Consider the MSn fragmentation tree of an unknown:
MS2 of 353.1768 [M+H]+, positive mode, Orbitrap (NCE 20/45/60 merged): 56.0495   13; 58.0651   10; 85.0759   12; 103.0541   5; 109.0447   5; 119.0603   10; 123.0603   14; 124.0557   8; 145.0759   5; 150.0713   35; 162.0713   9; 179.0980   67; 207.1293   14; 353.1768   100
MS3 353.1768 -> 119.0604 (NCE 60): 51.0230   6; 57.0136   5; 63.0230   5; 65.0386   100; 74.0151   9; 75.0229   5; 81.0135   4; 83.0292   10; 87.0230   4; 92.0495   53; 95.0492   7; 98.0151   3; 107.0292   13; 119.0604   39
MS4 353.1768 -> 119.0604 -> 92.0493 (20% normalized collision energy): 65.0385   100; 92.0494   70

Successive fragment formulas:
C20H22FN4O+ -(C13H15FN2O)-> C7H7N2+ -(CHN)-> C6H6N+
Formula	C20H21FN4O
Smiles	CC(C(=O)N1CCNC(c2cccc(F)c2)C1)n1cnc2ccccc21
